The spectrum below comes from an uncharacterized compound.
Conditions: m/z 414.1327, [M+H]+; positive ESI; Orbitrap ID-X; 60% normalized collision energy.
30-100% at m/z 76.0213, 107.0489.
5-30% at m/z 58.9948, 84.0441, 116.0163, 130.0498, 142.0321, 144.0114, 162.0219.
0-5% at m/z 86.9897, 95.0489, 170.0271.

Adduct [M+H]+ -> M = 414.1327 - 1.0073 = 413.1254 Da
Entry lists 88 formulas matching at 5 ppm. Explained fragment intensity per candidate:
C15H25F2N3O4S2 -0.1 ppm, 100%
C17H23N3O7S -0.6 ppm, 100%
C13H19F4N7O2S -0.7 ppm, 100%
C19H28NO3PS2 +1.5 ppm, 100%
Parsimony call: C17H23N3O7S (-0.6 ppm, RDBE 8) beats C15H25F2N3O4S2, which covers the fragments equally but needs more heteroatom kinds.
Formulas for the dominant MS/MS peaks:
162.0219 C5H8NO3S+, loss of C12H16N2O4
144.0114 C5H6NO2S+, loss of C12H18N2O5
142.0321 C6H8NOS+, loss of C11H16N2O6
130.0498 C5H8NO3+, loss of C12H16N2O4S
116.0163 C4H6NOS+, loss of C13H18N2O6
107.0489 C7H7O+, loss of C10H17N3O6S; hydroxybenzyl
84.0441 C4H6NO+, loss of C13H18N2O6S
58.9948 C2H3S+, loss of C15H21N3O7
Fragment-to-structure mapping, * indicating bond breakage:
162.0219 *SCC(*)C(=O)NCC(=O)O
130.0498 *C(=O)CCC(N)C(=O)O
107.0489 *Cc1ccc(O)cc1
The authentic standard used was S-(4-Hydroxybenzyl)glutathione, C17H23N3O7S, SMILES C(SCC(NC(=O)CCC(N)C(=O)O)C(=O)NCC(=O)O)c1ccc(O)cc1.
